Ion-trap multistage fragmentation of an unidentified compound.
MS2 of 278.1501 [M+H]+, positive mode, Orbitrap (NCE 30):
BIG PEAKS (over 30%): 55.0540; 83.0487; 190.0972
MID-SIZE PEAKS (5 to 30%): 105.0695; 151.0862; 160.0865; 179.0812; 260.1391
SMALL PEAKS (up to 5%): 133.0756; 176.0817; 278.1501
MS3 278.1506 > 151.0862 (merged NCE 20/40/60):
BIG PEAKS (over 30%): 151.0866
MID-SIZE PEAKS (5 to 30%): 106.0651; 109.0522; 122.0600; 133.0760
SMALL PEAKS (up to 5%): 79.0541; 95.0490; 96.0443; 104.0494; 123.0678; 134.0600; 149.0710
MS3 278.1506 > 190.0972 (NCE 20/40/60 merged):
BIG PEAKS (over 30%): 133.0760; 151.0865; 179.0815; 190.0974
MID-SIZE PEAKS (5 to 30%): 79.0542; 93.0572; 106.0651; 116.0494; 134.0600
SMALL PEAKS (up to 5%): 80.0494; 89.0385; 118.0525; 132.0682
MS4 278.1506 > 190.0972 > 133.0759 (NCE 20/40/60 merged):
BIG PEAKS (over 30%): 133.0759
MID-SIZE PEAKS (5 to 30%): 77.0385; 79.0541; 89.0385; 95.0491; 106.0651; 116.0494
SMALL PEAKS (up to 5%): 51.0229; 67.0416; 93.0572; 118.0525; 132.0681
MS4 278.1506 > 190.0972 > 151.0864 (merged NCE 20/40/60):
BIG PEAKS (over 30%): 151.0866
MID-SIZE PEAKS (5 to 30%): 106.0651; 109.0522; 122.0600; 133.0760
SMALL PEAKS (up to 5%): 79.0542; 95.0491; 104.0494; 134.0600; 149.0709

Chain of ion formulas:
C14H20N3O3+ -(C4H8O2)-> C10H12N3O+ -(C2H3NO)-> C8H9N2+
C14H20N3O3+ -(C4H8O2)-> C10H12N3O+ -(C2HN)-> C8H11N2O+
- What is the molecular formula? C14H19N3O3
- What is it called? 2-{[(5,6,7,8-tetrahydro-1,7-naphthyridin-2-yl)formamido]methyl}butanoic acid
- Write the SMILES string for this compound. CCC(CNC(=O)c1ccc2c(n1)CNCC2)C(=O)O
